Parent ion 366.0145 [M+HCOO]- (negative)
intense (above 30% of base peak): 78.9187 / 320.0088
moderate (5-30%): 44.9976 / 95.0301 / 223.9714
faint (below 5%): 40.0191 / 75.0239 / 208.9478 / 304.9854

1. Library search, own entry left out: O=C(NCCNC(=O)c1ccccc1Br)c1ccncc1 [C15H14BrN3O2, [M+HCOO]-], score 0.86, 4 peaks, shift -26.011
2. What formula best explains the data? C15H13BrFNO
3. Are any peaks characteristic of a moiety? 78.9187 = bromide
4. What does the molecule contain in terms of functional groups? amide; benzene ring; aryl fluoride; aryl bromide
5. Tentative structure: CC(NC(=O)c1ccc(F)cc1)c1ccc(Br)cc1
6. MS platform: Orbitrap ID-X, MSn scans merged into one pseudo-MS2
7. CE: stepped or merged NCE 15/20/40/60
